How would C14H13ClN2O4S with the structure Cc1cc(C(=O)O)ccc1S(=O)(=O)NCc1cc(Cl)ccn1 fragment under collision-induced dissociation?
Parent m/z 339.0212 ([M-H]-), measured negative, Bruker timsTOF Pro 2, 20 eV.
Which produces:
mz	rel. int.
295.0309	1000
339.0209	891
188.9779	224
259.0545	139
195.0922	36
275.0581	26
125.0160	20
CCS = 189.8
